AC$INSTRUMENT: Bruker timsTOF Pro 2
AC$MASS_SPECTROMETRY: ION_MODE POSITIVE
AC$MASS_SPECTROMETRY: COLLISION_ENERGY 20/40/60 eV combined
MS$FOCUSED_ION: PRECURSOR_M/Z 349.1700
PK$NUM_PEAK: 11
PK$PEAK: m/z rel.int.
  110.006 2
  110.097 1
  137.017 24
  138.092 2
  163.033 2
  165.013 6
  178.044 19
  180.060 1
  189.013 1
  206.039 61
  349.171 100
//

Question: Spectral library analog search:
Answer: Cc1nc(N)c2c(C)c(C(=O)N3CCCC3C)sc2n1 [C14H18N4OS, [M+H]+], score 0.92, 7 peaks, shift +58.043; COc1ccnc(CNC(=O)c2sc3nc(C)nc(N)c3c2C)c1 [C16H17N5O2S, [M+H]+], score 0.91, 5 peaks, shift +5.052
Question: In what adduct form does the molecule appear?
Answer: [M+H]+
Question: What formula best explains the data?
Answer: C17H24N4O2S
Question: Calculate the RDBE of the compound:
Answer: 8
Question: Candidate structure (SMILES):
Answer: C1(COC)CCCCN(C(=O)c2sc3nc(C)nc(N)c3c2C)C1
